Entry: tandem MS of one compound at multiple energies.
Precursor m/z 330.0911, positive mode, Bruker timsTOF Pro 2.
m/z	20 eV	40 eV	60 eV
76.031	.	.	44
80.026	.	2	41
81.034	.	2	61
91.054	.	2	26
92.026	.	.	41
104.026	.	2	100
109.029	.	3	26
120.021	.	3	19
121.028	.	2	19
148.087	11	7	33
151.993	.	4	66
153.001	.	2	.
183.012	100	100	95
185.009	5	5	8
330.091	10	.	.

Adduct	[M+H]+
Fragments	183.012 C8H7O3S+; 148.087 C8H10N3+; 76.031 C6H4+
Formula	C16H15N3O3S
Smiles	Cc1cccc2[nH]c(NC(=O)c3ccccc3S(C)(=O)=O)nc12
